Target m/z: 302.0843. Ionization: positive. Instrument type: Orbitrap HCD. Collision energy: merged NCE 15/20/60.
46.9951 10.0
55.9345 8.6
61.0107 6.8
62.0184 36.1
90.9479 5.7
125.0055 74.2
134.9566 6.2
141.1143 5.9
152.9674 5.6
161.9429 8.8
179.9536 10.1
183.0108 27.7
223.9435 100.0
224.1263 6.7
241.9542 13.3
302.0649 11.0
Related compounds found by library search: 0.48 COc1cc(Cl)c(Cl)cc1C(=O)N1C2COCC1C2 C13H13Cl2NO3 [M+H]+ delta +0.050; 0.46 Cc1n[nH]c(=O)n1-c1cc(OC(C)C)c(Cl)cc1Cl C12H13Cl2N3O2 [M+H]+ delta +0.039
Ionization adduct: [M+H]+
Monoisotopic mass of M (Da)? 301.0773
What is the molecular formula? C16H15NO3S
How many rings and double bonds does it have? 10
